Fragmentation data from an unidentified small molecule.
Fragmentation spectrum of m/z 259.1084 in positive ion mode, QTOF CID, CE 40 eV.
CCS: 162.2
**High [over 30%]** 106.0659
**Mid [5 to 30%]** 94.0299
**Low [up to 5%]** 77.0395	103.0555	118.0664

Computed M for [M+H]+: 259.1084 - 1.0073 = 258.1011
With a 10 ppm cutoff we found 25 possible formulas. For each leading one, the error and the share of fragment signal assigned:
C11H15FN2O4 -1.8 ppm, 100%
C14H14N2O3 +2.6 ppm, 100%
C9H15ClN6O +6.0 ppm, 100%
C8H15N6O2P +6.6 ppm, 100%
C12H11FN6 -7.0 ppm, 100%
No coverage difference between C14H14N2O3 and C12H11FN6 was observed; formula = C14H14N2O3 (+2.6 ppm, RDBE 9).
Candidate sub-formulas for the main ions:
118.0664 C8H8N+, loss of C6H7NO3
106.0659 C7H8N+, loss of C7H7NO3
94.0299 C5H4NO+, loss of C9H11NO2
77.0395 C6H5+, loss of C8H10N2O3; phenyl
These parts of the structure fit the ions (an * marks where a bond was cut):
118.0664 *CCc1ccc(N*)cc1
106.0659 *Cc1ccc(N*)cc1
94.0299 *C(=O)c1ccc[nH]1
77.0395 *c1ccc(*)cc1
The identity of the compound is c1cc(NC(=O)c2ccc[nH]2)ccc1CCC(=O)O, formula C14H14N2O3.
